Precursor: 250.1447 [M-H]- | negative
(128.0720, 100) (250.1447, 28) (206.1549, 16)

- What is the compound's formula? C14H21NO3
- What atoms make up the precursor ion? C14H20NO3-
- What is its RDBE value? 5
- Detected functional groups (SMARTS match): carboxylic acid, amide, piperidine
- Canonical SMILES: OC(=O)C1CCCN(C(=O)C=C2CCCCC2)C1
- Which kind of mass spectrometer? Bruker timsTOF Pro 2
- Collision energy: 20/40/60 eV combined
- CCS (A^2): 165.7
